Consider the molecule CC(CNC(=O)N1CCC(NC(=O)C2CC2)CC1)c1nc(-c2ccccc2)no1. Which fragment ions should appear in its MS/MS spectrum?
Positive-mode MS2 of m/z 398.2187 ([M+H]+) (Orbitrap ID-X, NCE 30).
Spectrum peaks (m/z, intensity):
Intense:
127.086 [C6H11N2O+]; 169.133 [C9H17N2O+]
Moderate:
69.033 [C4H5O+]; 84.044 [C4H6NO+]; 84.080 [C5H10N+]; 119.060 [C7H7N2+]; 195.113 [C10H15N2O2+]; 230.093 [C12H12N3O2+]
Faint:
101.107 [C5H13N2+]; 130.050; 145.039 [C8H5N2O+]; 152.107 [C9H14NO+]; 174.066; 187.086 [C11H11N2O+]
